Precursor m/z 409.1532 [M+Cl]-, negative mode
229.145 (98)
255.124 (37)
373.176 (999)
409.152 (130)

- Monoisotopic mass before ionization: 374.1855
- What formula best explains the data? C21H22N6O
- Composition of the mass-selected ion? C21H22ClN6O-
- From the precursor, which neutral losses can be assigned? ClH (hydrogen chloride) to 373.176
- Compound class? Benzenoids > Benzene and substituted derivatives > N-phenylureas
- Any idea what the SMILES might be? CN1CCC(NC(=O)Nc2ccc(C#N)cc2)CC1c1nc2ccccc2[nH]1
- Which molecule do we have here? Glasdegib
- Instrument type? Orbitrap ID-X
- Collision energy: NCE 15%
